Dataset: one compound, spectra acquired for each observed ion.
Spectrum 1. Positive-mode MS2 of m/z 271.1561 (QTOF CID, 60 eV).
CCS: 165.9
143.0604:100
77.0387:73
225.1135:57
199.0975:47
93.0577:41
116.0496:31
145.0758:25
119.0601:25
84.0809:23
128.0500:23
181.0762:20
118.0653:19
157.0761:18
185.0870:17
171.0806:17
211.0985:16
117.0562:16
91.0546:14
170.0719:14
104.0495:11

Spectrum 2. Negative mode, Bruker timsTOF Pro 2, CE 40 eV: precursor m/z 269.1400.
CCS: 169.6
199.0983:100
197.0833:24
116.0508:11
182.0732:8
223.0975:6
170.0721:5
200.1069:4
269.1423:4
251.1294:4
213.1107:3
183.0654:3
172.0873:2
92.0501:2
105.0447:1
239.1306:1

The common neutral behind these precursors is 270.1488 from 271.1561 as [M+H]+; 270.1473 from 269.1400 as [M-H]-.
- Give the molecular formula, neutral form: C15H18N4O
- Annotated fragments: from the [M+H]+ precursor, 225.1135 C13H13N4+; 199.0975 C11H11N4+; 143.0604 C9H7N2+; 93.0577 C6H7N+; 77.0387 C6H5+
- Top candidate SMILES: c1ccccc1Nc1cc(N2CCCC(O)C2)ncn1
